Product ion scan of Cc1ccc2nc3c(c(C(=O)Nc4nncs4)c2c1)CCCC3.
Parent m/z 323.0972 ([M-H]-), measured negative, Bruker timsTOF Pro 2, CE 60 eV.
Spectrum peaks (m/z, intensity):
>30% | 221.1067, 196.1112
5-30% | 218.0826, 264.1121, 219.0932
<5% | 168.0817
Ion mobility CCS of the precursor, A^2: 181.2
